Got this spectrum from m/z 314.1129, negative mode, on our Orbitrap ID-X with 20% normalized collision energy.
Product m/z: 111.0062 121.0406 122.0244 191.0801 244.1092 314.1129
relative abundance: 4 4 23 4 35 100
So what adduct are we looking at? [M-H]-
Determine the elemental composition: C14H16F3N3O2
Anyone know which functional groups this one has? amide, alcohol, pyridine, trifluoromethyl
Can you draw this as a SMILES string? C1C(CC(C)C)=NN(C(=O)c2ccncc2)C1(O)C(F)(F)F
